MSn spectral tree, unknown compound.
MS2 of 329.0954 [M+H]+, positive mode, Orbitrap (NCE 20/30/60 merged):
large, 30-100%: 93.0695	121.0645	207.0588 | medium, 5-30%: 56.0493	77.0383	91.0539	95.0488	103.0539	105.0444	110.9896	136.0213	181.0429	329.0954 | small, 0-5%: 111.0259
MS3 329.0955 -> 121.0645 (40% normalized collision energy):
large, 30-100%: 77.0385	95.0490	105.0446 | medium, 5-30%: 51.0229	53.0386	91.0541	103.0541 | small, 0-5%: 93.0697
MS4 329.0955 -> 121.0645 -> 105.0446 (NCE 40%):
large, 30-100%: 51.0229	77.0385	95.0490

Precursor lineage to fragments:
C17H17N2O3S+ -(C9H8N2O2S)-> C8H9O+
1. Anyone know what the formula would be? C17H16N2O3S
2. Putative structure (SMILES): CC(Oc1ccccc1)C(=O)NCc1cc(-c2cccs2)on1
